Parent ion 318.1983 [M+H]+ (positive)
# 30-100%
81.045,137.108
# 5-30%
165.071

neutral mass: 317.1903
formula: C18H24FN3O
fragments: 165.071 C10H10FO+, 137.108 C8H13N2+, 81.045 C4H5N2+
smiles: CC(C)(C)n1cc(CNC2CCCOc3ccc(F)cc32)cn1
instrument: Bruker timsTOF Pro 2
collision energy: 20 eV
ccs: 181.5
